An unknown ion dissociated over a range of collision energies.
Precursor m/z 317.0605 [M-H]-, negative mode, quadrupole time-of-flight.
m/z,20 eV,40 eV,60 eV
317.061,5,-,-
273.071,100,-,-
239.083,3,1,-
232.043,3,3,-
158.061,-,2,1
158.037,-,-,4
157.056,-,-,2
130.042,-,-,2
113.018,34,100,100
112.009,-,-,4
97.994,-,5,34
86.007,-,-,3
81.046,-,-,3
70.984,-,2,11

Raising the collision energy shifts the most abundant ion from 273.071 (C14H13N2O2S-) to 113.018 (C4H5N2S-).
Formula	C15H14N2O4S
Name	2-{[2-(2,3-dihydro-1-benzofuran-5-yl)acetamido]methyl}-1,3-thiazole-4-carboxylic acid
Smiles	O=C(Cc1ccc2c(c1)CCO2)NCc1nc(C(=O)O)cs1
